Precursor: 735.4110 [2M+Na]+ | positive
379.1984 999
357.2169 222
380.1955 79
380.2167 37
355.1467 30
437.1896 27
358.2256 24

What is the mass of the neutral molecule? 356.2100. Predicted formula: C21H28N2O3. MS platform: Bruker timsTOF Pro 2. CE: 20 eV. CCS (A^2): 254.5.
